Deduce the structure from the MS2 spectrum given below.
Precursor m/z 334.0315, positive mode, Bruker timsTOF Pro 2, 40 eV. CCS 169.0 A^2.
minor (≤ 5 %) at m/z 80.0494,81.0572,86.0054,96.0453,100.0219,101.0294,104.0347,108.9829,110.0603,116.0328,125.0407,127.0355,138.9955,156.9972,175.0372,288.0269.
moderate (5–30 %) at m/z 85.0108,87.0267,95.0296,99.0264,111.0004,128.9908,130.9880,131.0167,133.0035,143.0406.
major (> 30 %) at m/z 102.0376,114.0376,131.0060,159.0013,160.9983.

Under [M+H]+, neutral M equals 334.0315 - 1.0073 = 333.0242 Da.
Mass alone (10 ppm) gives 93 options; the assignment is C13H13ClFNO4S, error +1.3 ppm, RDBE 7.
With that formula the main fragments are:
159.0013 C7H5ClFO+, loss of C6H9NO3S
131.0060 C6H5ClF+, loss of C7H9NO4S
128.9908 C6H3ClF+, loss of C7H11NO4S
114.0376 C5H8NS+, loss of C8H6ClFO4
102.0376 C4H8NS+, loss of C9H6ClFO4
95.0296 C6H4F+, loss of C7H10ClNO4S
85.0108 C4H5S+, loss of C9H9ClFNO4
Our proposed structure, O=C(COc1ccc(F)cc1Cl)NC1(C(=O)O)CCSC1, matches the formula C13H13ClFNO4S.
